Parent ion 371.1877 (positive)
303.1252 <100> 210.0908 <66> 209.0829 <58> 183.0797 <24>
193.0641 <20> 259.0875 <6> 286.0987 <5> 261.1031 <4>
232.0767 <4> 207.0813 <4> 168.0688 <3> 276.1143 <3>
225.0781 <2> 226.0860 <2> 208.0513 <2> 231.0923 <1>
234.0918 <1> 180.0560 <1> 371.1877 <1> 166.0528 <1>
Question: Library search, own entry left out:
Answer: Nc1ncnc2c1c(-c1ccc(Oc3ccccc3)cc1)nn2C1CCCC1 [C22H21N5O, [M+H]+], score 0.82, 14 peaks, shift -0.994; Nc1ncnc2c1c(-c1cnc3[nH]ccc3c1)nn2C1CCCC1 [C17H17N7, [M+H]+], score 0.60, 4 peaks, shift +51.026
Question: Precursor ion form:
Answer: [M+H]+
Question: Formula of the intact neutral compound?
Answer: C23H22N4O
Question: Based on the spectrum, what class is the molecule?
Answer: Benzenoids > Benzene and substituted derivatives > Diphenylethers
Question: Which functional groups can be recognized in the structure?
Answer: benzene ring, pyrimidine
Question: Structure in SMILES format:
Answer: Nc1ncnc2c1c(-c1ccc(Oc3ccccc3)cc1)cn2C1CCCC1
Question: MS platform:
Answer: Orbitrap ID-X
Question: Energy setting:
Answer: NCE 60
